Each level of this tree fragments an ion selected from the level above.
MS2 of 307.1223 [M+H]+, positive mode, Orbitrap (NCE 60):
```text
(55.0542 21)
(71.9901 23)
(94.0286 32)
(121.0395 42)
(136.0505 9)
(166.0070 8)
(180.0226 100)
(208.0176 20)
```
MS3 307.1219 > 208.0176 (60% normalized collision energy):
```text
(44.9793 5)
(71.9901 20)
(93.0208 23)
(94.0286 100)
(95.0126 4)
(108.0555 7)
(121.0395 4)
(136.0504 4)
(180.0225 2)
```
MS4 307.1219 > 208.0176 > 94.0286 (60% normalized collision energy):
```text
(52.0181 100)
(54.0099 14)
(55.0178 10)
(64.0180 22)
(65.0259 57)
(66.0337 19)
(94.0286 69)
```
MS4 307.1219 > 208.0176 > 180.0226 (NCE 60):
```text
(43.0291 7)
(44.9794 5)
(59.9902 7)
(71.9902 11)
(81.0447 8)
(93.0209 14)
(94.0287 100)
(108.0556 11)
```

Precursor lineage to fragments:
C14H19N4O2S+ -(C6H13N)-> C8H6N3O2S+ -(CO)-> C7H6N3OS+
FORMULA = C14H18N4O2S
SMILES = NC(=O)CSc1nnc(-c2ccco2)n1C1CCCCC1
